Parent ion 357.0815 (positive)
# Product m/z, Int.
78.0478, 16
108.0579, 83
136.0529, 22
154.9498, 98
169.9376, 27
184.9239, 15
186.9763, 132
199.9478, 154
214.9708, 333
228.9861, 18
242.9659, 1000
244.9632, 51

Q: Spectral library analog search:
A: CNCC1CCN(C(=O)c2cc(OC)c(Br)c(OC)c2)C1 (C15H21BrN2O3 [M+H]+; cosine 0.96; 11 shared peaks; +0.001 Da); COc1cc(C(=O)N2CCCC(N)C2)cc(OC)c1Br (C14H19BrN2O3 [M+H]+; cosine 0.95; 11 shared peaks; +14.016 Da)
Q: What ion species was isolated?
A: [M+H]+
Q: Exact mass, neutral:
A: 356.0736
Q: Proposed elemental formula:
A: C15H21BrN2O3
Q: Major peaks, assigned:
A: 242.9659 C9H8BrO3+, 214.9708 C8H8BrO2+, 199.9478 C7H5BrO2+, 186.9763 C7H8BrO+, 154.9498 C6H4Br+
Q: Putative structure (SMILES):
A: CNC1CCN(C(=O)c2cc(OC)c(Br)c(OC)c2)CC1
Q: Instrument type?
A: Bruker timsTOF Pro 2
Q: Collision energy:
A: 40 eV
Q: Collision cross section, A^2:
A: 180.5
